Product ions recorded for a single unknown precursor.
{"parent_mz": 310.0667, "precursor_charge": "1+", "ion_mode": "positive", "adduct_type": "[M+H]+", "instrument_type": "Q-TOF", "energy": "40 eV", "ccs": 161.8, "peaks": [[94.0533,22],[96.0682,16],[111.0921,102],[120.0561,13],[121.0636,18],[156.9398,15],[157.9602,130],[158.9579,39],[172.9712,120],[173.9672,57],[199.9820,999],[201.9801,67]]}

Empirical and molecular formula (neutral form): C12H16BrN5. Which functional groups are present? aniline nitrogen; imidazole; pyrimidine; aryl bromide. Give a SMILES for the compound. CC(C)c1nccn1CCNc1ncc(Br)cn1. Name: 5-bromo-N-{2-[2-(propan-2-yl)-1H-imidazol-1-yl]ethyl}pyrimidin-2-amine.
